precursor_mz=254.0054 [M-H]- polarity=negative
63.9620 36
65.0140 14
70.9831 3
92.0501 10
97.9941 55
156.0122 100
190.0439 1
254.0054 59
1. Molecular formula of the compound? C9H9N3O2S2
2. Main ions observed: 156.0122 C6H6NO2S-, 97.9941 C3H2N2S-, 92.0501 C6H6N-, 63.9620 O2S-
3. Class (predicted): Benzenoids > Benzene and substituted derivatives > Benzenesulfonamides
4. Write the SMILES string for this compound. Nc1ccc(S(=O)(=O)Nc2nccs2)cc1
5. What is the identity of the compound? sulfathiazole
6. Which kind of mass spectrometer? Orbitrap ID-X
7. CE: stepped or merged NCE 20/30/60
